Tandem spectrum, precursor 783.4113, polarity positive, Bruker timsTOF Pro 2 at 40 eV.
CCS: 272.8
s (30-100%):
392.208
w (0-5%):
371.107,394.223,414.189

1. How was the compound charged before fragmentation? [2M+H]+
2. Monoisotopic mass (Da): 391.2008
3. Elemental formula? C22H25N5O2
4. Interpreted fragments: 392.208 C22H26N5O2+
5. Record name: 5-[(3aS,6aS)-2-(2-ethyl-1H-imidazole-4-carbonyl)-octahydrocyclopenta[c]pyrrol-3a-yl]-3-benzyl-1,2,4-oxadiazole
6. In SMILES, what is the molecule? C(C)c1nc(C(=O)N2CC3CCCC3(c3nc(Cc4ccccc4)no3)C2)c[nH]1
